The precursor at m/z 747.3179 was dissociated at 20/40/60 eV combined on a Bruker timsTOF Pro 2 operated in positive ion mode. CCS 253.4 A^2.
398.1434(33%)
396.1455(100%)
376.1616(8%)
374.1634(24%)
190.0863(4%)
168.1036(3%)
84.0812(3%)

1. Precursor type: [2M+H]+
2. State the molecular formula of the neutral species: C20H24ClN3O2
3. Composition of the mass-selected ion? C40H49Cl2N6O4+
4. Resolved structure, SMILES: CCC(=O)N1CCCCC1c1nc(C2(c3cccc(Cl)c3)CCC2)no1
